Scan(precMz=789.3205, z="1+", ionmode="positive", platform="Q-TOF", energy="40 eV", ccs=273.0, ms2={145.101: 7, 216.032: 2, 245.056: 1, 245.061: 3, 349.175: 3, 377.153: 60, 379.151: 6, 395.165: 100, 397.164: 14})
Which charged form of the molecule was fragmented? [2M+H]+
What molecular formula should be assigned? C19H26N2O5S
Formula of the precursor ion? C38H53N4O10S2+
Major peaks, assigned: 377.153 C19H25N2O4S+, 145.101 C11H13+
Translate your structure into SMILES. Cc1ccc(CC(CO)CNC(=O)c2cc(S(=O)(=O)N(C)C)c(C)o2)cc1
What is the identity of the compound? 4-(dimethylsulfamoyl)-N-{3-hydroxy-2-[(4-methylphenyl)methyl]propyl}-5-methylfuran-2-carboxamide
